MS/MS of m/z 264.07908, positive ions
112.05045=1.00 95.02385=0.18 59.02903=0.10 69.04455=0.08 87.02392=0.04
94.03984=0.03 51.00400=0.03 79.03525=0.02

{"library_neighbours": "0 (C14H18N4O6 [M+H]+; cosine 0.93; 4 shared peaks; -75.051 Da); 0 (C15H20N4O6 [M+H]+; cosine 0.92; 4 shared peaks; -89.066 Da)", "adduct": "[M+H]+", "neutral_mass": "263.0718", "formula": "C9H11F2N3O4", "fragments": "112.05045 C4H6N3O+, 95.02385 C4H3N2O+, 87.02392 C4H4FO+, 69.04455 C3H5N2+, 59.02903 C3H4F+", "class": "Nucleosides, nucleotides, and analogues > Pyrimidine nucleosides > Pyrimidine 2-deoxyribonucleosides", "smiles": "OCC1OC(n2ccc(N)nc2=O)C(F)(F)C1O", "name": "gemcitabine", "instrument": "Orbitrap ID-X", "collision_energy": "60% (normalized)"}
